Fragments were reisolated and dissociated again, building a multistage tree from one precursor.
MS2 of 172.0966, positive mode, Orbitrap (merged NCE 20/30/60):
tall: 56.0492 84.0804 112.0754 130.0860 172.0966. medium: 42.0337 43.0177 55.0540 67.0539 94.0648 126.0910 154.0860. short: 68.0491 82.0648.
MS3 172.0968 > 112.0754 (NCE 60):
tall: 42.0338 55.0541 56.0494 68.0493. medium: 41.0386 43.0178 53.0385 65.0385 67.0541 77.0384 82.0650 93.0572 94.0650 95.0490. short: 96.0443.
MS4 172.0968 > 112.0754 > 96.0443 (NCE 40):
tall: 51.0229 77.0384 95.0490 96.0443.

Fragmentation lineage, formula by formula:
C8H14NO3+ -(C2H4O2)-> C6H10NO+ -(CH4)-> C5H6NO+
By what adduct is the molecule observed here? [M+H]+. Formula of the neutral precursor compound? C8H13NO3. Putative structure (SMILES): CC(=O)N1CCC(C(=O)O)CC1.
